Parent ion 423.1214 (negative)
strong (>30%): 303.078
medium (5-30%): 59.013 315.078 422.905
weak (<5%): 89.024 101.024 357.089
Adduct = [M-H]-
Formula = C21H25ClO7
Groups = alcohol, benzene ring, aryl chloride
Smiles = CCOc1ccc(Cc2cc(C3(O)OC(CO)C(O)C(O)C3O)ccc2Cl)cc1
Name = Dapagliflozin impurity
Instrument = Orbitrap ID-X
Collision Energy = NCE 20
